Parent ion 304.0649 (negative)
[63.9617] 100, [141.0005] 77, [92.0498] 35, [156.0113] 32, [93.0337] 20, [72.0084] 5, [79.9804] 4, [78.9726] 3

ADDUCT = [M-H]-
FORMULA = C15H15NO4S
GROUPS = carboxylic acid; sulfonamide; benzene ring
SMILES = O=C(O)C(Cc1ccccc1)NS(=O)(=O)c1ccccc1
INSTRUMENT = Orbitrap ID-X
COLLISION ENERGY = NCE 60%
